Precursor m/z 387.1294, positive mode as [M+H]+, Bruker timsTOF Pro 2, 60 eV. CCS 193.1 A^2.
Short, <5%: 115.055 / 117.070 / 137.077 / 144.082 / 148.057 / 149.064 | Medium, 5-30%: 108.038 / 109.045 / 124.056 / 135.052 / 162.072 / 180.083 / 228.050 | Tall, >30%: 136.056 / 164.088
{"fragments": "228.050 C10H11FNO2S+, 164.088 C10H11FN+, 162.072 C10H9FN+, 148.057 C9H7FN+, 136.056 C8H7FN+, 124.056 C7H7FN+, 109.045 C7H6F+, 108.038 C7H5F+", "diagnostic_ions": "109.045 = fluorobenzyl", "formula": "C19H19FN4O2S", "rdbe": "12", "smiles": "Cc1ccc2ncnc(NCc3ccc(N4CCCS4(=O)=O)c(F)c3)c2c1"}
